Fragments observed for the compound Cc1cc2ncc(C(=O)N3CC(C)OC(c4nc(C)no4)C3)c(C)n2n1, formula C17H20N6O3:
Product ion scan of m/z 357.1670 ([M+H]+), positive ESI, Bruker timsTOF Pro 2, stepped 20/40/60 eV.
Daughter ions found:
large	174.067 [C9H8N3O+]
medium	146.072 [C8H8N3+]; 108.056 [C5H6N3+]; 357.167 [C17H21N6O3+]
small	119.061 [C7H7N2+]; 105.045 [C6H5N2+]; 147.056 [C8H7N2O+]
Collision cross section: 187.6
